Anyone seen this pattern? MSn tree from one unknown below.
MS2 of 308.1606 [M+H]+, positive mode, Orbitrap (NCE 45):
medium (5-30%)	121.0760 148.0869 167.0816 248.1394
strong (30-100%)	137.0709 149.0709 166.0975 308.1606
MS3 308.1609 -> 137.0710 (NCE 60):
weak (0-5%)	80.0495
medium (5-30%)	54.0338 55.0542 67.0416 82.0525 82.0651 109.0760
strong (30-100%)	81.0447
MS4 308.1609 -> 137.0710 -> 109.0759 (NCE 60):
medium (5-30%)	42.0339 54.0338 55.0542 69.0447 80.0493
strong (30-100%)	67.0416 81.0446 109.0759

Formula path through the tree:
C15H22N3O4+ -(C8H13NO3)-> C7H9N2O+ -(CO)-> C6H9N2+
formula: C15H21N3O4
smiles: O=C(O)CC1(NC(=O)C2CCc3cncn3C2)CCCOC1
